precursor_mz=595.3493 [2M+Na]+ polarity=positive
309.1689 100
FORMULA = C16H22N4O
FRAGMENTS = 309.1689 C16H22N4NaO+
INSTRUMENT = Bruker timsTOF Pro 2
COLLISION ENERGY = 20 eV
CCS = 249.9
